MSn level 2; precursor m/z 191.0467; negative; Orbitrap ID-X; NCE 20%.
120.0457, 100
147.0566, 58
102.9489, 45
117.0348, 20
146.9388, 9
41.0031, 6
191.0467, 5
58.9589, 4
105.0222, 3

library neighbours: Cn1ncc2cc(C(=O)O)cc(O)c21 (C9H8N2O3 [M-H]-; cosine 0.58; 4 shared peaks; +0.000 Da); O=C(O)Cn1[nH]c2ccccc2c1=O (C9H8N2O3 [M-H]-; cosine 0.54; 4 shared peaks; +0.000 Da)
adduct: [M-H]-
candidate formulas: C9H8N2O3 (+2.5 ppm), C6H9FN2O4 (-3.4 ppm), C7H10F2N2S (+3.6 ppm)
formula: C9H8N2O3
fragments: 147.0566 C8H7N2O-
neutral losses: CO2 (carbon dioxide) to 147.0566
smiles: Cn1cc(-c2ccoc2C(=O)O)cn1
name: 3-(1-methyl-1H-pyrazol-4-yl)furan-2-carboxylic acid
